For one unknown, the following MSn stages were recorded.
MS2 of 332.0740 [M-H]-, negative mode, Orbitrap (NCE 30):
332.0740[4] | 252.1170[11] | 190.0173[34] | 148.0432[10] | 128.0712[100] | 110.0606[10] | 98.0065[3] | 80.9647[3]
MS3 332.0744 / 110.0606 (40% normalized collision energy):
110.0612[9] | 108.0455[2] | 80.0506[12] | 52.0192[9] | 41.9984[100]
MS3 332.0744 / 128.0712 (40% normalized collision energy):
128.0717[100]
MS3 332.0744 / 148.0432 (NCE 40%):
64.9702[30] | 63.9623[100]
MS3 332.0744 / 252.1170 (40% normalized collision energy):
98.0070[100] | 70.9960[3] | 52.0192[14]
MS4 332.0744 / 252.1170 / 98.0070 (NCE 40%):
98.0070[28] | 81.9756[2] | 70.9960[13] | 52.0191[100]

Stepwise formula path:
C12H18N3O4S2-, minus C6H10N2O3S2 gives C6H8NO-
C12H18N3O4S2-, minus C6H8N2O2S2 gives C6H10NO2-
C12H18N3O4S2-, minus C7H8N2O2S gives C5H10NO2S-
Question: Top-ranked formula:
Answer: C12H19N3O4S2
Question: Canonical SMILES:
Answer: Cc1csc(C(C)NS(=O)(=O)N2CCCC(C(=O)O)C2)n1
